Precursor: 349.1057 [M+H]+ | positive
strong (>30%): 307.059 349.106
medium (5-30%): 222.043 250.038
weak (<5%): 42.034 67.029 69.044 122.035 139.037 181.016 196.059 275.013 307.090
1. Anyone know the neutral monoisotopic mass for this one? 348.0989
2. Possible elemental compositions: C13H21Cl2F3N2O (+0.3 ppm), C14H19ClF2N4S (-0.8 ppm), C16H17ClN4O3 (-1.4 ppm); 55 CHNOPSFCl formulas within 5 ppm
3. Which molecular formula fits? C16H17ClN4O3
4. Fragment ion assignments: 307.059 C13H12ClN4O3+
5. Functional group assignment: benzene ring, imidazole, pyrimidine, aryl chloride
6. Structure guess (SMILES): CC(C)n1c(Oc2ccccc2Cl)nc2c1c(=O)n(C)c(=O)n2C
7. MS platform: Orbitrap ID-X
8. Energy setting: NCE 20/30/60 merged
